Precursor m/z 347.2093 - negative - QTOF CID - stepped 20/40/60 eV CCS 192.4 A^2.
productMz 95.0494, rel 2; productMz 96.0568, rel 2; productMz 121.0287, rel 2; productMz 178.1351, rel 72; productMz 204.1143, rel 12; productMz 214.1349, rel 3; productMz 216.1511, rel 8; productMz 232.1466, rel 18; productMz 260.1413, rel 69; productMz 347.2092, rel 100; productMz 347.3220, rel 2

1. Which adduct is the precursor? [M-H]-
2. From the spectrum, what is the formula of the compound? C18H28N4O3
3. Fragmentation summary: 260.1413 C14H18N3O2-; 232.1466 C13H18N3O-; 216.1511 C13H18N3-; 204.1143 C11H14N3O-; 178.1351 C10H16N3-
4. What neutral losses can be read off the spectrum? C4H9NO (morpholine) to 260.1413
5. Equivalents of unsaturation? 7
6. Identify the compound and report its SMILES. O=C(CCC(=O)N1CCOCC1)Nc1cc(CC2CCCCC2)n[nH]1
